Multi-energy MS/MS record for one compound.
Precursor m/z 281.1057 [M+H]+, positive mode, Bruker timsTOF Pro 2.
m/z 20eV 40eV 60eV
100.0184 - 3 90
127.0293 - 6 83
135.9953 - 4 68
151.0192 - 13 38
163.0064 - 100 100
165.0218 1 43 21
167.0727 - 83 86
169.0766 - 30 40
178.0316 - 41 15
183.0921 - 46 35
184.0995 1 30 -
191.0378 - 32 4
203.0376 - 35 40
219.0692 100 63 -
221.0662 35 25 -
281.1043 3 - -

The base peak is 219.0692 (C12H12ClN2+) when the collision energy is low and 163.0064 (C8H4ClN2+) when it is high.
{"fragments": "219.0692 C12H12ClN2+; 203.0376 C11H8ClN2+; 191.0378 C10H8ClN2+; 184.0995 C12H12N2+; 183.0921 C12H11N2+; 169.0766 C11H9N2+; 167.0727 C12H9N+; 165.0218 C8H6ClN2+", "formula": "C14H17ClN2O2", "smiles": "N#Cc1cccc(Cl)c1N1CCCC(OCCO)C1"}
